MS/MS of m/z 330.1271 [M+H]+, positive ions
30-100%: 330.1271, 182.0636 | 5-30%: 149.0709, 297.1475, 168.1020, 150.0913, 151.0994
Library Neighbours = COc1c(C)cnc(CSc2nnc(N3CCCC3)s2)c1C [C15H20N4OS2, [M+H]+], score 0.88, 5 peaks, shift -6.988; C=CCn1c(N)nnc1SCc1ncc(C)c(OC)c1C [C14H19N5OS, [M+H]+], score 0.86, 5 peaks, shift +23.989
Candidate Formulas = C17H19N3O2S (+0.1 ppm), C15H21FNO4P (+1.8 ppm), C14H17F2N3O4 (+3.4 ppm), C11H22Cl2FN5O (+3.9 ppm); 27 CHNOPSFCl formulas within 5 ppm
Formula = C17H19N3O2S
Name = Ufiprazole
Smiles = COc1ccc2nc(SCc3ncc(C)c(OC)c3C)[nH]c2c1
Instrument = Orbitrap ID-X
Collision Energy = 20% (normalized)
